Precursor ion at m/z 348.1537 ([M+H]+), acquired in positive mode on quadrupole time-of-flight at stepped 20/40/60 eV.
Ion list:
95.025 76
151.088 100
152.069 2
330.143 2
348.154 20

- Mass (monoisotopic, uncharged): 347.1457
- Formula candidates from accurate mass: C15H20F3N3O3 (+2.2 ppm), C14H25ClF3NO3 (-3.1 ppm), C13H17F4N7 (-5.0 ppm), C11H16F3N9O (+9.9 ppm); 62 CHNOPSFCl formulas within 10 ppm
- Which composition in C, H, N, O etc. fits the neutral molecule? C15H20F3N3O3
- Parent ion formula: C15H21F3N3O3+
- Which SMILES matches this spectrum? CC(C)Cn1cc(C(=O)N2CC(C(=O)O)CC(C(F)(F)F)C2)cn1
